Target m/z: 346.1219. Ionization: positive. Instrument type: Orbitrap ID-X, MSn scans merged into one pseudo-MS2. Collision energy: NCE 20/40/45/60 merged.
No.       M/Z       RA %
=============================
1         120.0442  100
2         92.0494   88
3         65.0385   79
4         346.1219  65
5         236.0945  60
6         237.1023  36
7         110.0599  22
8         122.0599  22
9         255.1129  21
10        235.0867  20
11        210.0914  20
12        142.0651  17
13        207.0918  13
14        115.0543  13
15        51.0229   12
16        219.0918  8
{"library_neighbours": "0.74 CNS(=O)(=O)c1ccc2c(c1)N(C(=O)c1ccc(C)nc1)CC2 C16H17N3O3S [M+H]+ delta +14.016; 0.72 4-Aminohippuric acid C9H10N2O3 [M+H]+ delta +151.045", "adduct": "[M+H]+", "candidate_formulas": "C17H19N3O3S (-0.3 ppm), C9H21ClFN7O2S (-1.1 ppm), C25H15NO (-2.1 ppm), C14H17F6NO2 (-5.0 ppm); 37 CHNOPSFCl formulas within 5 ppm", "formula": "C17H19N3O3S", "fragments": "237.1023 C15H13N2O+, 236.0945 C15H12N2O+, 235.0867 C15H11N2O+, 219.0918 C15H11N2+, 207.0918 C14H11N2+, 122.0599 C7H8NO+, 120.0442 C7H6NO+, 92.0494 C6H6N+", "smiles": "Cc1ccc(C(=O)N2CCc3ccc(S(=O)(=O)N(C)C)cc32)cn1", "name": "N,N-dimethyl-1-(6-methylpyridine-3-carbonyl)-2,3-dihydro-1H-indole-6-sulfonamide"}
